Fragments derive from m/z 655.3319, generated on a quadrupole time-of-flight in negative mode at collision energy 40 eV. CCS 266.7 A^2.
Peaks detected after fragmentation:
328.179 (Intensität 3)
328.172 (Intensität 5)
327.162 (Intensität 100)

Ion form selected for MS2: [2M-H]-
Predicted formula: C18H21FN4O
Ring/double-bond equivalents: 10
